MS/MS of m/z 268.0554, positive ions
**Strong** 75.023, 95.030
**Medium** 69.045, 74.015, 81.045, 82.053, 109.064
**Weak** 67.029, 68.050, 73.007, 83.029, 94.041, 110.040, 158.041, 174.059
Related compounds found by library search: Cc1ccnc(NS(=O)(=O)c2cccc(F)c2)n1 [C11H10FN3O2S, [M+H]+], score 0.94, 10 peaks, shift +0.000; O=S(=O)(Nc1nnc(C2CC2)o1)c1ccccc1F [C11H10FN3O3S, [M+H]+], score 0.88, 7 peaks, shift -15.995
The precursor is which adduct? [M+H]+
Which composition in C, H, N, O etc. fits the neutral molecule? C11H10FN3O2S
Precursor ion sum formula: C11H11FN3O2S+
The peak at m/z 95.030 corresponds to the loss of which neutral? C5H7N3O2S
Which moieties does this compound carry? sulfonamide, benzene ring, pyrimidine, aryl fluoride
Propose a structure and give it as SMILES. Cc1ccnc(NS(=O)(=O)c2ccc(F)cc2)n1
MS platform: Bruker timsTOF Pro 2
Which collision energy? 60 eV
CCS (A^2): 154.2
